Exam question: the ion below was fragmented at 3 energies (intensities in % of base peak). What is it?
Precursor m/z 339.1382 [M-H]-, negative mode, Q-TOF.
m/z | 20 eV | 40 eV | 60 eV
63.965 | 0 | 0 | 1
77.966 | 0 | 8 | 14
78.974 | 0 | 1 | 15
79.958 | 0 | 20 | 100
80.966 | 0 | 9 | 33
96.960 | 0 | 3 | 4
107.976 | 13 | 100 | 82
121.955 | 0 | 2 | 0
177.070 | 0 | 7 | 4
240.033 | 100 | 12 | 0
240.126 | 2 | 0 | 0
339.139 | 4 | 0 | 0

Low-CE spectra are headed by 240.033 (C10H10NO4S-); high-CE spectra are headed by 79.958 (O3S-).
{"fragments": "240.033 C10H10NO4S-; 79.958 O3S-; 78.974 HNO2S-; 77.966 NO2S-", "formula": "C16H24N2O4S", "smiles": "OC(=O)C(CNS(=O)(=O)N1CCCCC1C)Cc1ccccc1"}
